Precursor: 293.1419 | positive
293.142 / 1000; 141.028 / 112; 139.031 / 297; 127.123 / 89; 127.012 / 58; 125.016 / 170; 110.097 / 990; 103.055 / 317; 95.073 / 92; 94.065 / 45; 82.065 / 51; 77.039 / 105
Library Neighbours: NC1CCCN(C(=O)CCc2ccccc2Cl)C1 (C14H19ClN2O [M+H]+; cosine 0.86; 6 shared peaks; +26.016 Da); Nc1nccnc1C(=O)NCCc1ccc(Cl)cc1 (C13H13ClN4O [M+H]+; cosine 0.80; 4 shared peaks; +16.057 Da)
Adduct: [M+H]+
Formula: C16H21ClN2O
Diagnostic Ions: 125.016 = chlorobenzyl, 77.039 = phenyl
Groups: amide; tertiary amine; benzene ring; pyrrolidine; aryl chloride
Smiles: O=C(CCc1ccccc1Cl)NC1CCN(C2CC2)C1
Instrument: Bruker timsTOF Pro 2
Collision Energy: stepped 20/40/60 eV
Ccs: 164.4
